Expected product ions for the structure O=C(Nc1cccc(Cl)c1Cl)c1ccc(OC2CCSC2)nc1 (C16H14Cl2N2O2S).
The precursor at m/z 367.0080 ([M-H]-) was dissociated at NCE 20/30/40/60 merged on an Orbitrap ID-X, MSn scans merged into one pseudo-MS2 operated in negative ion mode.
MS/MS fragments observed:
+++ above 30% of base peak: 367.006 [C16H13Cl2N2O2S-]. ++ 5-30%: 94.030 [C5H4NO-],245.011 [C12H6ClN2O2-],278.971 [C12H5Cl2N2O2-],280.987 [C12H7Cl2N2O2-]. + below 5%: 41.998 [CNO-],119.025 [C6H3N2O-].
